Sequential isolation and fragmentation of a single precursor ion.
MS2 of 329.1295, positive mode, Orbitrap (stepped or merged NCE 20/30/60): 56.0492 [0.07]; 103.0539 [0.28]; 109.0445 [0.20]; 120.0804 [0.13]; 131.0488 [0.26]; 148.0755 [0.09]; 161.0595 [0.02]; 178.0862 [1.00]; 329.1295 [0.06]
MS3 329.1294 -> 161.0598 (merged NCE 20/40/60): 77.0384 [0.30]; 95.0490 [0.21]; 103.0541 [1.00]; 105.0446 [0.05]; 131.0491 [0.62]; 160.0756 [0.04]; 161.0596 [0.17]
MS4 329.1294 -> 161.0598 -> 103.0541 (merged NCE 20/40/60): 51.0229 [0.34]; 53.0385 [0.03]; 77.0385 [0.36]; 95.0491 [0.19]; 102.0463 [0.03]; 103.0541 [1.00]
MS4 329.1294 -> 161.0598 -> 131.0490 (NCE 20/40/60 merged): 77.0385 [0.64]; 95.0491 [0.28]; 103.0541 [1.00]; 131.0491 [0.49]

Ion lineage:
C18H18FN2O3+ -(C8H9FN2O)-> C10H9O2+ -(C2H2O2)-> C8H7+
C18H18FN2O3+ -(C8H9FN2O)-> C10H9O2+ -(CH2O)-> C9H7O+
How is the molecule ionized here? [M+H-H2O]+
Best-fit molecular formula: C18H19FN2O4
Annotation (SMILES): CC(O)(CNC(=O)NCc1ccc(F)cc1)c1ccc2c(c1)OCO2
